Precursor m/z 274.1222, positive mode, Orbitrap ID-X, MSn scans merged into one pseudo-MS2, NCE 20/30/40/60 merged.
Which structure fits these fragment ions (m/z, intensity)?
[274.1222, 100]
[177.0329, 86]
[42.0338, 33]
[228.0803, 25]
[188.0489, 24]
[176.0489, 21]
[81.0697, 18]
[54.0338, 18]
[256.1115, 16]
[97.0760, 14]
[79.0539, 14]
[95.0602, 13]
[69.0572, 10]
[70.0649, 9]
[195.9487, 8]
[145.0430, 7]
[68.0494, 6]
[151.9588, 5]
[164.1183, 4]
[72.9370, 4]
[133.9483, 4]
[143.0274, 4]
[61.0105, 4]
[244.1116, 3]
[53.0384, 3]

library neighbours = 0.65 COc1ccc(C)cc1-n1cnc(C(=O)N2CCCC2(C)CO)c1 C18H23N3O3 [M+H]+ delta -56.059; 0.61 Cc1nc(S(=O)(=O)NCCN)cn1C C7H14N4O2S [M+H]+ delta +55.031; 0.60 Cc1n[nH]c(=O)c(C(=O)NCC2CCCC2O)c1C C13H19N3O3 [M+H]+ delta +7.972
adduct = [M+H]+
neutral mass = 273.1147
formula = C11H19N3O3S
fragments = 256.1115 C11H18N3O2S+; 228.0803 C9H14N3O2S+; 188.0489 C6H10N3O2S+; 176.0489 C5H10N3O2S+; 97.0760 C5H9N2+; 81.0697 C6H9+; 54.0338 C3H4N+; 42.0338 C2H4N+
neutral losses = H2O (water) to 256.1115
smiles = Cc1nc(S(=O)(=O)N2CCCC2CCO)cn1C
